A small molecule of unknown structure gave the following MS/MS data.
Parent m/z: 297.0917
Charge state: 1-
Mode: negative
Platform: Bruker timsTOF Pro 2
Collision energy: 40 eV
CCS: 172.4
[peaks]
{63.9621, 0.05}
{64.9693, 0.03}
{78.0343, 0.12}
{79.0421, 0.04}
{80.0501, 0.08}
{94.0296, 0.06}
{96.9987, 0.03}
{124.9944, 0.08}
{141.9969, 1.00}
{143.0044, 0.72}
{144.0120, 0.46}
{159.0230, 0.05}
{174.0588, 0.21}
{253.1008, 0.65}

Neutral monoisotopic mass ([M-H]-): 297.0917 + 1.0073 = 298.0990 Da
formula_candidates=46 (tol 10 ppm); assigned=C13H18N2O4S; error=+0.8 ppm; rdbe=6
Fragments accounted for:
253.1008 C12H17N2O2S-, loss of carbon dioxide (CO2)
174.0588 C7H12NO2S-, loss of C6H5NO2
144.0120 C5H6NO2S-, loss of C8H11NO2
143.0044 C5H5NO2S-, loss of C8H12NO2
141.9969 C5H4NO2S-, loss of C8H13NO2
Possible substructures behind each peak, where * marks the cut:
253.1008 *c1cc(S(=O)(=O)N2CC3CCCC3C2)cn1C
174.0588 *S(=O)(=O)N1CC2CCCC2C1
144.0120 *c1cc(S(*)(=O)=O)cn1C
143.0044 *c1cc(S(*)(=O)=O)cn1C
Formula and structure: C13H18N2O4S; Cn1cc(S(=O)(=O)N2CC3CCCC3C2)cc1C(=O)O
